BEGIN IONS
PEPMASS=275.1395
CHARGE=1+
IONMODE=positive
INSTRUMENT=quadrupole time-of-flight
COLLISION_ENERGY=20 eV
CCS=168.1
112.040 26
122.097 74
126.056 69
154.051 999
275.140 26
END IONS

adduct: [M+H]+
candidate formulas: C8H18N8OS (-0.7 ppm), C15H18N2O3 (+1.8 ppm), C13H20F2N2S (+2.5 ppm), C14H23ClO3 (-4.9 ppm); 18 CHNOPSFCl formulas within 10 ppm
formula: C15H18N2O3
fragments: 154.051 C7H8NO3+; 126.056 C6H8NO2+; 122.097 C8H12N+
rdbe: 8
smiles: C1(=O)CCC(=O)N1CCC(=O)Nc1ccc(C)c(C)c1
